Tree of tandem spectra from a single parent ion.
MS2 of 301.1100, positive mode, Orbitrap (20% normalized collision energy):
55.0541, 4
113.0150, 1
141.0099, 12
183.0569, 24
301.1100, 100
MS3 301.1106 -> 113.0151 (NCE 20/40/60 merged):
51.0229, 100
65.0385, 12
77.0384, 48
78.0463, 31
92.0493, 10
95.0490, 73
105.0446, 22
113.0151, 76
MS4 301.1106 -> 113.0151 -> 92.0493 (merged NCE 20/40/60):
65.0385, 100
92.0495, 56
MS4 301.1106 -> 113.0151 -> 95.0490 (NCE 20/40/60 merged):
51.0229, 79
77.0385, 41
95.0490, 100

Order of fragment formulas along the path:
C17H18ClN2O+ -(C11H12N2O)-> C6H6Cl+
{"adduct": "[M+H]+", "formula": "C17H17ClN2O", "smiles": "Clc1ccc(OCCCCn2cnc3ccccc32)cc1"}
